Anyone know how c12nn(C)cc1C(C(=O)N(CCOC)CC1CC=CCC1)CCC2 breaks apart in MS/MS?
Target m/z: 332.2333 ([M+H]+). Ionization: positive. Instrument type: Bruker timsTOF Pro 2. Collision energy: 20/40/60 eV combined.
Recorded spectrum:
mz <- c(332.2342, 135.0928, 170.1550, 108.0746, 94.0660, 121.0769, 93.0509, 120.0689)
height <- c(100, 91, 11, 6, 6, 4, 3, 2)
CCS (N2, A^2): 185.8
